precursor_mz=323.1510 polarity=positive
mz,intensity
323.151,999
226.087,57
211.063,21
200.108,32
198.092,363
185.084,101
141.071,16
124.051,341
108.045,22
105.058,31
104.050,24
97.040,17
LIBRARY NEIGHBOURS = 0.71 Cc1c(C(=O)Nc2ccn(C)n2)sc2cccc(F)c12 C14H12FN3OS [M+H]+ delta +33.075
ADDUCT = [M+H]+
CANDIDATE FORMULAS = C11H23F4N2O2P (+1.2 ppm), C7H21ClF2N8O2 (-2.1 ppm), C18H18N4O2 (+2.3 ppm), C10H22N6O4S (+4.3 ppm), C9H21F3N4O5 (-8.3 ppm); 39 CHNOPSFCl formulas within 10 ppm
FORMULA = C18H18N4O2
SMILES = CN(C(=O)c1cnn(C)c1N)c1ccc(Oc2ccccc2)cc1
INSTRUMENT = Bruker timsTOF Pro 2
COLLISION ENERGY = 20/40/60 eV combined
CCS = 183.2
